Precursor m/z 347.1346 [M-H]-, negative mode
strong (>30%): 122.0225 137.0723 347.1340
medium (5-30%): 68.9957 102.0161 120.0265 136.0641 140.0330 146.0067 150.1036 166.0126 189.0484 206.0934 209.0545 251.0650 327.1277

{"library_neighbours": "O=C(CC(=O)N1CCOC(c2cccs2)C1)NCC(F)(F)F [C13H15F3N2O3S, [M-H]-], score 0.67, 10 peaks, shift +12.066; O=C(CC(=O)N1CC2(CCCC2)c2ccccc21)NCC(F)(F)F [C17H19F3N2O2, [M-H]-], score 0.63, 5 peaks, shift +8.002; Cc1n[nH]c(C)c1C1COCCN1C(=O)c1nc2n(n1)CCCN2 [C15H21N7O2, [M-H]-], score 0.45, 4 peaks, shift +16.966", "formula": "C14H19F3N4O3", "groups": "amide, morpholine, pyrazole, trifluoromethyl", "smiles": "Cc1n[nH]c(C)c1C1COCCN1C(=O)CC(=O)NCC(F)(F)F", "instrument": "Bruker timsTOF Pro 2", "collision_energy": "stepped 20/40/60 eV"}
